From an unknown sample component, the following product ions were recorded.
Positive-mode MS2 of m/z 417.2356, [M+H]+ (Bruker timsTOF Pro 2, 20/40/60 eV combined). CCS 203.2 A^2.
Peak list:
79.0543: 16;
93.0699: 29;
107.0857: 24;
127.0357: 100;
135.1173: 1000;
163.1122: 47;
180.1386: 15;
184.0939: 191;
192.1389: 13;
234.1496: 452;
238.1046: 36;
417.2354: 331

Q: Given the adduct [M+H]+, what is the neutral mass? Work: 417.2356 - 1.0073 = 416.2283 Da.
Of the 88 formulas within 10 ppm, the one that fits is C24H30F2N2O2 (+1.9 ppm, RDBE 10).
Reading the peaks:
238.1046 C13H14F2NO+, loss of C11H17NO
234.1496 C14H20NO2+, loss of C10H11F2N
184.0939 C10H12F2N+, loss of C14H19NO2
163.1122 C11H15O+, loss of C13H16F2N2O
135.1173 C10H15+, loss of C14H16F2N2O2
127.0357 C7H5F2+, loss of C17H26N2O2
Fragment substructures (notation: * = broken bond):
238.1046 *CCC(=O)N(Cc1c(F)cccc1F)C1CC1
234.1496 *C(=O)CCNC(=O)C12CC3CC(CC(C3)C1)C2
184.0939 *N(Cc1c(F)cccc1F)C1CC1
163.1122 *C(=O)C12CC3CC(CC(C3)C1)C2
The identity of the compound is O=C(CCNC(=O)C12CC3CC(CC(C3)C1)C2)N(Cc1c(F)cccc1F)C1CC1, formula C24H30F2N2O2.
